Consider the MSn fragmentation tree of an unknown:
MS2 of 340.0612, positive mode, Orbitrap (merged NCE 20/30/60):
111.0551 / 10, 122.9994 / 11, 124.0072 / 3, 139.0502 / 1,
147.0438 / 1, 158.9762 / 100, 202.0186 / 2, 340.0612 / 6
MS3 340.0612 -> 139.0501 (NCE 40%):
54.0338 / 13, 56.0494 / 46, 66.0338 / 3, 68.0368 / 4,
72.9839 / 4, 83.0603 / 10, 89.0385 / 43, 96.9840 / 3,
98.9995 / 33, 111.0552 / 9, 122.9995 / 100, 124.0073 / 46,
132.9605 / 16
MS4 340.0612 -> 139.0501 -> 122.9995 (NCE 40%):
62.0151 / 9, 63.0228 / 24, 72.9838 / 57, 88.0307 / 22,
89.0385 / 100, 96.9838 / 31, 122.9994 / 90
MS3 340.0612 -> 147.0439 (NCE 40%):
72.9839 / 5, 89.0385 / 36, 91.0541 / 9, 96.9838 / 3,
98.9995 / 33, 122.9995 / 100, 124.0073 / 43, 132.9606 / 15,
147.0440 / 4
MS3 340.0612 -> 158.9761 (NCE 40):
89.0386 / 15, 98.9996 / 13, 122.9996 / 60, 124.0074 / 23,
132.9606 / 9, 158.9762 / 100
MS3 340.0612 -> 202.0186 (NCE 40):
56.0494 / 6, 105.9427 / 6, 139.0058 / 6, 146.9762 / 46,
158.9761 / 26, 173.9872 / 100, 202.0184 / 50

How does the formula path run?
C15H16Cl2N3O2+ -(C9H9Cl2N)-> C6H7N2O2+
C15H16Cl2N3O2+ -(C8H11N3O2)-> C7H5Cl2+
C15H16Cl2N3O2+ -(C6H6N2O2)-> C9H10Cl2N+
ADDUCT	[M+H]+
FORMULA	C15H15Cl2N3O2
SMILES	CCN(Cc1ccc(Cl)c(Cl)c1)C(=O)c1ccnc(OC)n1
